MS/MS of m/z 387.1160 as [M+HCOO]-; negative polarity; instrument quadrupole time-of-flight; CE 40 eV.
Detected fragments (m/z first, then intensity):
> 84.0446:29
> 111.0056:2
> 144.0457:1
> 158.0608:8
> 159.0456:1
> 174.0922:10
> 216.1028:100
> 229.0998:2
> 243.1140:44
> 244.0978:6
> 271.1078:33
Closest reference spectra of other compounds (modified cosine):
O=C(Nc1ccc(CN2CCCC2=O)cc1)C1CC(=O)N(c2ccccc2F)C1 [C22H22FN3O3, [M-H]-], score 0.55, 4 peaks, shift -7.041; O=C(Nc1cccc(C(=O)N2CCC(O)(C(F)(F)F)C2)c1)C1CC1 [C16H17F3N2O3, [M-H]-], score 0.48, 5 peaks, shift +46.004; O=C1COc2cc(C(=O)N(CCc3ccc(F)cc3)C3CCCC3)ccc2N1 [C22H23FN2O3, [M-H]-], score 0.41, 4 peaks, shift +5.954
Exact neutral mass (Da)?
342.1191
Neutral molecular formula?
C16H17F3N2O3
Which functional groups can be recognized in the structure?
amide; lactam; alcohol; benzene ring; trifluoromethyl
Title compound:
1-({4-[3-hydroxy-3-(trifluoromethyl)azetidine-1-carbonyl]phenyl}methyl)pyrrolidin-2-one
Suggested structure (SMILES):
O=C1CCCN1Cc1ccc(C(=O)N2CC(O)(C(F)(F)F)C2)cc1
